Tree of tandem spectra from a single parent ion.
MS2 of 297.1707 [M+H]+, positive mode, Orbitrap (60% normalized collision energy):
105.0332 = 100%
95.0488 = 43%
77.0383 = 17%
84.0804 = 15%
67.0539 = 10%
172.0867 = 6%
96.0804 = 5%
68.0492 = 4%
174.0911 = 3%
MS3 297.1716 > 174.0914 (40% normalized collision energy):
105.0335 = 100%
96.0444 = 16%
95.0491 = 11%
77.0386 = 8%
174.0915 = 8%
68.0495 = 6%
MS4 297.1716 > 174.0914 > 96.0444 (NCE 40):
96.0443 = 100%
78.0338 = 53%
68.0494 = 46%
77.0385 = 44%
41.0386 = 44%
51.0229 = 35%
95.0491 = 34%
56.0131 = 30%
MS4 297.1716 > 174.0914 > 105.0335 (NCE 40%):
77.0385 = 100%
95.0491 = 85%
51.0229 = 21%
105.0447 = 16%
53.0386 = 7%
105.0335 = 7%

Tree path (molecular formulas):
C17H21N4O+ -(C6H9N3)-> C11H12NO+ -(C6H6)-> C5H6NO+
C17H21N4O+ -(C6H9N3)-> C11H12NO+ -(C4H7N)-> C7H5O+
Write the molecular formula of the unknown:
C17H20N4O
What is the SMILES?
O=C(c1ccccc1)N1CCC(Cn2cc(C3CC3)nn2)C1
